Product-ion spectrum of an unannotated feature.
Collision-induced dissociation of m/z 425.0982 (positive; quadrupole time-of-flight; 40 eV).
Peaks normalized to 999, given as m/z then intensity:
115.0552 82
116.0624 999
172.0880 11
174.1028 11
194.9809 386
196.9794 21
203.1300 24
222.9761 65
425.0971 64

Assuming [M+H]+, what neutral mass results? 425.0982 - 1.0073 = 424.0909 Da.
Elemental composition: C21H21BrN4O, +2.5 ppm, RDBE 13.
The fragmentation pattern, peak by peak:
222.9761 C10H8BrO+, loss of C11H14N4
194.9809 C9H8Br+, loss of C12H14N4O
116.0624 C9H8+, loss of C12H14BrN4O
115.0552 C9H7+, loss of C12H15BrN4O
Bond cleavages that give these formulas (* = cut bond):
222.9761 *C(=O)C1(c2ccccc2Br)CC1
194.9809 *C1(c2ccccc2Br)CC1
116.0624 *c1ccccc1C1(*)CC1
115.0552 *c1ccccc1C1(*)CC1
Conclusion: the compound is O=C(N1CCCC(c2nnc3ccccn23)C1)C1(c2ccccc2Br)CC1, formula C21H21BrN4O.
The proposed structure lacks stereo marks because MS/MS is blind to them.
